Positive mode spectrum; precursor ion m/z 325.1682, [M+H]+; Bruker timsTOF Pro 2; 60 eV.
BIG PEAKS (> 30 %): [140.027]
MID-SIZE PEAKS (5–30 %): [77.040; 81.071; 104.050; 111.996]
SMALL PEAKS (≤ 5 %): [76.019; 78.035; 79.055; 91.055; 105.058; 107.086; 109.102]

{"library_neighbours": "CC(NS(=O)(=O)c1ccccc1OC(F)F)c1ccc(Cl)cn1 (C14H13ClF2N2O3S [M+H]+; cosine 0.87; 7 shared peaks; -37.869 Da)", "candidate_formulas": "C17H25ClN2O2 (+1.4 ppm), C15H24N4O2S (-3.3 ppm), C16H30Cl2O2 (-4.2 ppm), C15H24ClF3N2 (+9.0 ppm); 34 CHNOPSFCl formulas within 10 ppm", "formula": "C17H25ClN2O2", "precursor_ion": "C17H26ClN2O2+", "fragments": "140.027 C7H7ClN+, 111.996 C5H3ClN+, 104.050 C7H6N+, 81.071 C6H9+, 77.040 C6H5+", "smiles": "CC(NC(=O)CC1CCOC(C(C)C)C1)c1ccc(Cl)cn1"}
